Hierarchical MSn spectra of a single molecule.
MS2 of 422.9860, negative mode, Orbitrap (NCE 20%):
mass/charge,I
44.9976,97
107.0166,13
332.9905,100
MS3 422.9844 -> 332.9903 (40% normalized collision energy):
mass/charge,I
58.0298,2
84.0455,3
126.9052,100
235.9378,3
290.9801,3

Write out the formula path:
C13H13FIN2O5- -(C2H2O4)-> C11H11FIN2O-
Adduct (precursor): [M+HCOO]-. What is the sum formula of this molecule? C12H12FIN2O3. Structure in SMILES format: O1C(=O)N(c2ccc(I)c(F)c2)CC1CNC(C)=O.
